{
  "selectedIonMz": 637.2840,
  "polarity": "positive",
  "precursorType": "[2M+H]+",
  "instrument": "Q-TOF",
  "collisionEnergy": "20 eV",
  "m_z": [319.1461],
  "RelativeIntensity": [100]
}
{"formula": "C17H19FN2O3", "precursor_ion": "C34H39F2N4O6+"}
